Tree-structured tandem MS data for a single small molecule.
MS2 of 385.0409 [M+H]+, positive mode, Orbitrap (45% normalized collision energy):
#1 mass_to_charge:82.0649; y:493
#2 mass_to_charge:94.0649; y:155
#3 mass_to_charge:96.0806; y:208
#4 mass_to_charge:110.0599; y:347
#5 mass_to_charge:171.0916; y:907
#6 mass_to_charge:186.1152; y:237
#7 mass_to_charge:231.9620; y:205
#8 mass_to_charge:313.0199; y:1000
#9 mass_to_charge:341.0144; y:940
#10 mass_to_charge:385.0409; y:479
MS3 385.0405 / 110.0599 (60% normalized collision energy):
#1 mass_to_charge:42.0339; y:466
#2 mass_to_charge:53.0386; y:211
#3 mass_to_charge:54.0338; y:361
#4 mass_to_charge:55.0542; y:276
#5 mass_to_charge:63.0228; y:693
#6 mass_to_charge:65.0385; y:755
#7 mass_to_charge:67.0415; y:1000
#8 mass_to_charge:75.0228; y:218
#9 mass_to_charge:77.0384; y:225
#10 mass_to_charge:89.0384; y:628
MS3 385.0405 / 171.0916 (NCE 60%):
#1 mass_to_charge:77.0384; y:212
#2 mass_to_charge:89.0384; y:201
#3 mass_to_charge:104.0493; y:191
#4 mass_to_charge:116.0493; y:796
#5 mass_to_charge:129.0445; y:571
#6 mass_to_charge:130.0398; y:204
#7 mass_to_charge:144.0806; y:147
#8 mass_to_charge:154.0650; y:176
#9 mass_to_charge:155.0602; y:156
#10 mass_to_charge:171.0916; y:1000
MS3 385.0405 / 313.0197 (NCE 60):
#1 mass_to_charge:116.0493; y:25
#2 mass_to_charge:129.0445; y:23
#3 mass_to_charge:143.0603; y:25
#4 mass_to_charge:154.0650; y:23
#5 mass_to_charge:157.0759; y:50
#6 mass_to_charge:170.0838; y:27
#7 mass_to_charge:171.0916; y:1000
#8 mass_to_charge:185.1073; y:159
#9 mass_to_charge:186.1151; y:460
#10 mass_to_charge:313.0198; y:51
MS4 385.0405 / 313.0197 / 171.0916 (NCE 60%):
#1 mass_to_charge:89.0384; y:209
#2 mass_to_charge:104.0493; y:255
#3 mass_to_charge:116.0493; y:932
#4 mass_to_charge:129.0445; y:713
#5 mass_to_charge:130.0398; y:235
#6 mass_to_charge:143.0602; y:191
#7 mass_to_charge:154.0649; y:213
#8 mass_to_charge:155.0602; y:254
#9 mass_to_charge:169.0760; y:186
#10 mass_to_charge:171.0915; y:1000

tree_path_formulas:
C15H18IN2O2+, minus C9H10INO gives C6H8NO+
C15H18IN2O2+, minus C4H7IO2 gives C11H11N2+
C15H18IN2O2+, minus C3H4O2 gives C12H14IN2+, minus CH3I gives C11H11N2+
FORMULA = C15H17IN2O2
SMILES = C1CC=C(N2CCOCC2)C(=O)N1c1ccc(I)cc1
